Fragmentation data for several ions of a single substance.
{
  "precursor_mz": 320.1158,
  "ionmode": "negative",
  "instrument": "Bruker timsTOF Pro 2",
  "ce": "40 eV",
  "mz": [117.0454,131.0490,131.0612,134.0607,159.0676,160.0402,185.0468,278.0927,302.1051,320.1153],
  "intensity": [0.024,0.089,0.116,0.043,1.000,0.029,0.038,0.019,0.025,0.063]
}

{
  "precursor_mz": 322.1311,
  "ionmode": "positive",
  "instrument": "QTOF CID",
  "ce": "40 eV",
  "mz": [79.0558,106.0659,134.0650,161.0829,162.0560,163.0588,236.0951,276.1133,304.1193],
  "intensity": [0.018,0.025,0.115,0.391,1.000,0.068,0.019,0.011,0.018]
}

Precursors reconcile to 321.1231 from 320.1158 as [M-H]-, 321.1238 from 322.1311 as [M+H]+.
formula: C17H15N5O2
fragments: from the [M+H]+ precursor, 162.0560 C9H8NO2+; 161.0829 C8H9N4+
smiles: O=C(Nc1ccc(-c2nnc[nH]2)cc1)c1cc2c([nH]c1=O)CCC2
